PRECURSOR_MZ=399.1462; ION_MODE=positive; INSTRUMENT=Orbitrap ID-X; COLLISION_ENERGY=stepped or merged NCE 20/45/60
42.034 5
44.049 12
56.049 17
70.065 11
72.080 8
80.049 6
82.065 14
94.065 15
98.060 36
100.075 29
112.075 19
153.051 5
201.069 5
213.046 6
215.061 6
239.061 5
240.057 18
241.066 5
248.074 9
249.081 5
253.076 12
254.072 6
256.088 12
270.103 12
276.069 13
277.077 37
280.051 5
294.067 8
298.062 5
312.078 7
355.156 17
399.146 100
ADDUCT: [M+H]+
FORMULA: C20H19FN4O4
FRAGMENTS: 355.156 C19H20FN4O2+, 277.077 C17H10FN2O+, 240.057 C13H7FN3O+, 112.075 C6H10NO+, 100.075 C5H10NO+, 98.060 C5H8NO+, 94.065 C6H8N+, 56.049 C3H6N+
SMILES: N#Cc1c(N2CC3NCCOC3C2)c(F)cc2c(=O)c(C(=O)O)cn(C3CC3)c12
NAME: Finafloxacin
